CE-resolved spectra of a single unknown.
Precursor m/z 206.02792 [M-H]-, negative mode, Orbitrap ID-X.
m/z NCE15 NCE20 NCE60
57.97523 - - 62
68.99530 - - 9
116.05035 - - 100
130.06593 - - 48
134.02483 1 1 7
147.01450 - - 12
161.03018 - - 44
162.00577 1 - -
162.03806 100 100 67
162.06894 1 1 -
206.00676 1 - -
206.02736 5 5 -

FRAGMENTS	162.03806 C9H8NS-; 161.03018 C9H7NS-; 147.01450 C8H5NS-
FORMULA	C10H9NO2S
SMILES	Cc1ccnc2sc(C(=O)O)c(C)c12
